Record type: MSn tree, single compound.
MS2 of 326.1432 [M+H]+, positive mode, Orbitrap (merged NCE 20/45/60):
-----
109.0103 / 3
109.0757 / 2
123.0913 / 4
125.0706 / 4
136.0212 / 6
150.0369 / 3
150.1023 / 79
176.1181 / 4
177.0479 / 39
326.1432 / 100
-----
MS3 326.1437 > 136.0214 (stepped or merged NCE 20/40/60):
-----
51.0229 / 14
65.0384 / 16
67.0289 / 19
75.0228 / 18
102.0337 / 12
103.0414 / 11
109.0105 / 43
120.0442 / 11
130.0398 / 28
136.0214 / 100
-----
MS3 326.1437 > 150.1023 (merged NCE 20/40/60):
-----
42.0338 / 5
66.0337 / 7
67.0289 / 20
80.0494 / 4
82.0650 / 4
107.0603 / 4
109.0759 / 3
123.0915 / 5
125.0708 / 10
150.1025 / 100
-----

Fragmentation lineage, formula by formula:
C17H20N5S+ -(C10H14N4)-> C7H6NS+
C17H20N5S+ -(C9H8N2S)-> C8H12N3+
1. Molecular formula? C17H19N5S
2. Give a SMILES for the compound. Cc1cc(C)nc(N2CCN(c3nsc4ccccc34)CC2)n1
